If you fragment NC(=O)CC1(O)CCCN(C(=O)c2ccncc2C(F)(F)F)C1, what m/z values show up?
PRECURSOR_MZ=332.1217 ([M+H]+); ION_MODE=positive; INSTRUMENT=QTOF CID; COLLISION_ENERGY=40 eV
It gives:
strong (>30%): 174.017
medium (5-30%): 146.022 269.090
weak (<5%): 148.038 273.085 277.079 249.083 253.079
Ion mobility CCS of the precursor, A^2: 166.3
